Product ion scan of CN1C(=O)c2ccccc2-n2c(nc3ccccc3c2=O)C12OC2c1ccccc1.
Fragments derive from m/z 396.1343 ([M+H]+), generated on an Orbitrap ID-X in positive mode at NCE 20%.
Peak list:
105.0332 16 C7H5O+
107.0489 3 C7H7O+
120.0807 4 C8H10N+
148.0755 8 C9H10NO+
249.0658 14 C15H9N2O2+
278.0926 5 C16H12N3O2+
310.1107 3 C21H14N2O+
311.1179 17 C21H15N2O+
337.0968 6 C22H13N2O2+
339.1126 100 C22H15N2O2+
352.1443 4 C23H18N3O+
396.1342 21 C24H18N3O3+
